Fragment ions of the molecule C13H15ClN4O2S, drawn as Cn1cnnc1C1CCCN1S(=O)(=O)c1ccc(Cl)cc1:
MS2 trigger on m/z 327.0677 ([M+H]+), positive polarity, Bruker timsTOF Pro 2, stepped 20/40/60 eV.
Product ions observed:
Tall	244.0190 [C10H11ClNO2S+]; 174.9622 [C6H4ClO2S+]; 111.0004
Medium	327.0681 [C13H16ClN4O2S+]; 84.0553 [C3H6N3+]; 75.0230 [C6H3+]
Short	139.0073 [C4H3N4S+]; 139.0043; 74.0161 [C6H2+]
